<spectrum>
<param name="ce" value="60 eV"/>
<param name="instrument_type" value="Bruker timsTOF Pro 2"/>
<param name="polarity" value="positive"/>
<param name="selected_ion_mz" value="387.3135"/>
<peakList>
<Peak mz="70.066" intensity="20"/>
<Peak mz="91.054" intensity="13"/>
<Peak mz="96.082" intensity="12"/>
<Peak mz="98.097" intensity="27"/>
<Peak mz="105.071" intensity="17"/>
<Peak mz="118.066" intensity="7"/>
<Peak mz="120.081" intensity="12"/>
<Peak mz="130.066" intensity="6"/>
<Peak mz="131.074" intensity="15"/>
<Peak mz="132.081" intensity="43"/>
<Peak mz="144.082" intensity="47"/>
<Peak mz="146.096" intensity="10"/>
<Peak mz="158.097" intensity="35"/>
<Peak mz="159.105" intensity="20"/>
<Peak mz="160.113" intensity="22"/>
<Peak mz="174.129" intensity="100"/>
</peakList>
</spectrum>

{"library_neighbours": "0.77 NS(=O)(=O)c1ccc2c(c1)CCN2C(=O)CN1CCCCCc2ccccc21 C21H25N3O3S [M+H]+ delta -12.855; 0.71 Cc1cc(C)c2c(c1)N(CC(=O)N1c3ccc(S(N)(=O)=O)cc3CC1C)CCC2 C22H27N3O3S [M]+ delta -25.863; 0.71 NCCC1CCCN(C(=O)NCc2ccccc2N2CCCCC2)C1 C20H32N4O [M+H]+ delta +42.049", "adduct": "[M+H]+", "candidate_formulas": "C23H38N4O (+4.3 ppm), C13H36F2N10O (+5.3 ppm), C22H42O5 (+7.8 ppm), C15H37F3N8 (-8.0 ppm); 12 CHNOPSFCl formulas within 10 ppm", "formula": "C23H38N4O", "fragments": "174.129 C12H16N+, 158.097 C11H12N+, 144.082 C10H10N+, 132.081 C9H10N+, 98.097 C6H12N+", "smiles": "CN1CCC(N(C)c2ccccc2CN2CCCC(C(=O)NCCC)C2)CC1"}
